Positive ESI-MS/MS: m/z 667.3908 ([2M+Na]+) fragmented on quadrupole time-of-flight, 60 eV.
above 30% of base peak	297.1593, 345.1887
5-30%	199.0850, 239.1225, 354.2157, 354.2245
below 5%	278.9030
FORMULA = C16H26N4O3
PRECURSOR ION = C32H52N8NaO6+
SMILES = CC1(C)CC(C(=O)N2CCC(n3cn[nH]c3=O)CC2)C(C)(C)O1
NAME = 4-[1-(2,2,5,5-tetramethyloxolane-3-carbonyl)piperidin-4-yl]-4,5-dihydro-1H-1,2,4-triazol-5-one
